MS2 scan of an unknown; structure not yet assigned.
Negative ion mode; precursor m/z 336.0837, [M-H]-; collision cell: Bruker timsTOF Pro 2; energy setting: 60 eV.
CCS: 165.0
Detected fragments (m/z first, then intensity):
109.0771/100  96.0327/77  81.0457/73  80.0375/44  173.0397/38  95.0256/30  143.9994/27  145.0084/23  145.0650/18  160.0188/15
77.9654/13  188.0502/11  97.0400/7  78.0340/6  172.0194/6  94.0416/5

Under [M-H]-, neutral M equals 336.0837 + 1.0073 = 337.0910 Da.
Elemental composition C12H17F2N3O4S (+0.6 ppm, RDBE 5), picked from 85 formulas within 10 ppm.
Which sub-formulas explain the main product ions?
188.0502 C6H10N3O2S-, loss of C6H6F2O2
160.0188 C4H6N3O2S-, loss of C8H10F2O2
109.0771 C6H9N2-, loss of C6H7F2NO4S
81.0457 C4H5N2-, loss of C8H11F2NO4S
78.0340 C5H4N-, loss of C7H12F2N2O4S
77.9654 NO2S-, loss of C12H16F2N2O2
Q: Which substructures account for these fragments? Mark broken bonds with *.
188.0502 *N(*)S(=O)(=O)c1cn(CC)c(C)n1
109.0771 *c1cn(CC)c(C)n1
81.0457 *c1cn(*)c(C)n1
Match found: C12H17F2N3O4S / n1(CC)cc(S(=O)(=O)N2CCC(F)(F)C(C(=O)O)C2)nc1C
